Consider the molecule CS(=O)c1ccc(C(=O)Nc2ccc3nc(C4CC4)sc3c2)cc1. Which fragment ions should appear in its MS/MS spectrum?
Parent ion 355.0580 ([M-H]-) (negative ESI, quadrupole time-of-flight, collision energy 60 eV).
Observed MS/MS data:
[76.0325, 0.10] C6H4-
[82.9972, 0.03]
[92.0272, 0.12]
[106.9971, 0.03] C6H3S-
[123.9989, 1.00] C6H4OS-
[215.0284, 0.03] C11H7N2OS-
[307.0547, 0.14]
CCS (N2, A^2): 194.2
